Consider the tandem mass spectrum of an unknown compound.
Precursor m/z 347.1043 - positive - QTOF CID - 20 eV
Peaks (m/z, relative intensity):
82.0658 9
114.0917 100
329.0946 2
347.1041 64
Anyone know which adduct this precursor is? [M+H]+
Determine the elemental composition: C14H20Cl2N4O2
Suggested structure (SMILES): COC1CC(C(=O)NCCNc2ncc(Cl)cc2Cl)N(C)C1
